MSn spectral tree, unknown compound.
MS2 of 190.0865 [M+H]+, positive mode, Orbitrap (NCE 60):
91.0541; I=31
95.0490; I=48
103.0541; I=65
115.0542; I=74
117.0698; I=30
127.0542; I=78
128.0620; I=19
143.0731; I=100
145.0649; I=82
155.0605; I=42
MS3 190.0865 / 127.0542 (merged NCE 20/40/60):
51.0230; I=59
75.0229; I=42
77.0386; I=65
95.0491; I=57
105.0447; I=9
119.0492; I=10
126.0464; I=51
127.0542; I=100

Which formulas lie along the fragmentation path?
C11H12NO2+, minus CH5NO2 gives C10H7+
Formula: C11H11NO2
Smiles: C#Cc1ccc(CC(N)C(=O)O)cc1
